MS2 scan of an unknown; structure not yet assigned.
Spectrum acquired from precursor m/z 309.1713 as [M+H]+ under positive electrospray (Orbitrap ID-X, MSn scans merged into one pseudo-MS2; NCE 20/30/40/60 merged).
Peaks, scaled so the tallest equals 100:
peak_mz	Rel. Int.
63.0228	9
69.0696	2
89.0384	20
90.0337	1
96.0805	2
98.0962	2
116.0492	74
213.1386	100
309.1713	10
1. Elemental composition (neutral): C18H20N4O
2. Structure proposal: c1c(C#N)cccc1CN1CCC(COc2ncccn2)CC1
